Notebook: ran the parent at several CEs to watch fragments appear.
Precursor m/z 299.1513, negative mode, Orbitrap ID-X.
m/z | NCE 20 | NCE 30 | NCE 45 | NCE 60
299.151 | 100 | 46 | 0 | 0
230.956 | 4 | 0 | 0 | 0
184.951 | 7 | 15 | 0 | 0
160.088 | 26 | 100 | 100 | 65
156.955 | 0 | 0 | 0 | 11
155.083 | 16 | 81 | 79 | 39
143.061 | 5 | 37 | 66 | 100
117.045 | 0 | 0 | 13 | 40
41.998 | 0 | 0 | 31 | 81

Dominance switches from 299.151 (C16H19N4O2-) to 143.061 (C9H7N2-) across the collision energy range.
Which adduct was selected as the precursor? [M-H]-
Top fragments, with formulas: 160.088 C9H10N3-, 155.083 C7H11N2O2-, 143.061 C9H7N2-, 117.045 C7H5N2-, 41.998 CNO-
Molecular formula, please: C16H20N4O2
Suggested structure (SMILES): CC(NC(=O)C1CCN(C)C(=O)C1)c1nc2ccccc2[nH]1
